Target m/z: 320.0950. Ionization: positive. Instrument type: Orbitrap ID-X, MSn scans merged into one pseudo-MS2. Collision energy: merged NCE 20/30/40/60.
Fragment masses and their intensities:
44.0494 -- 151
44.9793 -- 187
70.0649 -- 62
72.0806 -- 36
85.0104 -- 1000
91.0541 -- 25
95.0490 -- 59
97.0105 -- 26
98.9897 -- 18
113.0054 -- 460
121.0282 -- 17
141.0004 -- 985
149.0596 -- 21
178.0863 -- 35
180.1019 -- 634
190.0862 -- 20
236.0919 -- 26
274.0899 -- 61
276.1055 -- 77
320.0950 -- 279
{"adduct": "[M+H]+", "formula": "C16H17NO4S", "smiles": "CN(CC1COc2ccccc2O1)C(C(=O)O)c1ccsc1"}
